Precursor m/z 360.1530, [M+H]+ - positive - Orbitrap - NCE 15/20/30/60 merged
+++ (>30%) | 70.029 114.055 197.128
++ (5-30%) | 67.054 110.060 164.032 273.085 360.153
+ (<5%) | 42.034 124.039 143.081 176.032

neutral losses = C4H9NO (morpholine) to 273.085
formula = C16H20F3N3O3
rdbe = 7
groups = urea, pyridine, morpholine, pyrrolidine, trifluoromethyl
smiles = O=C(N1CCOCC1)N1CCC(COc2cccc(C(F)(F)F)n2)C1
